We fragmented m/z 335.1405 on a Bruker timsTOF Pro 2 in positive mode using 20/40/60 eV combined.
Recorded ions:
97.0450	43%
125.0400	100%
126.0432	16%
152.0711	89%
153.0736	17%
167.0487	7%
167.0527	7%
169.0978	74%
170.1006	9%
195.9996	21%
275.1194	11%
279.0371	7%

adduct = [M+H]+
candidate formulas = C17H19FN2O4 (+1.0 ppm), C14H24Cl2N4O (+1.5 ppm), C15H21F3N2OS (+1.7 ppm), C11H23N6O2PS (-2.6 ppm); 64 CHNOPSFCl formulas within 10 ppm
formula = C17H19FN2O4
fragments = 275.1194 C15H16FN2O2+, 152.0711 C8H10NO2+, 97.0450 C6H6F+
neutral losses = C2H4O2 (acetic acid) to 275.1194
rdbe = 9
groups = carboxylic acid, amide, benzene ring, aryl fluoride
smiles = CC(C)(C)c1cc(C(=O)NC(CC(=O)O)c2ccc(F)cc2)no1
